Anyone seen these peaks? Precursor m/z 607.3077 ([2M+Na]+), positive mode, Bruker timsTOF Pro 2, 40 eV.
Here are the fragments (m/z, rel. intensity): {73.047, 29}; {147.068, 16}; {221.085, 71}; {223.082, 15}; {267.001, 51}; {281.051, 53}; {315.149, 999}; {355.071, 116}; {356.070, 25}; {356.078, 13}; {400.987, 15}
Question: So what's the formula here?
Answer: C16H21FN2O2
Question: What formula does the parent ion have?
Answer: C32H42F2N4NaO4+
Question: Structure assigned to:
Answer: (2R)-N-[(1S)-1-(3-fluoro-4-methylphenyl)propyl]-6-oxopiperidine-2-carboxamide
Question: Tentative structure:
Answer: CCC(NC(=O)C1CCCC(=O)N1)c1ccc(C)c(F)c1
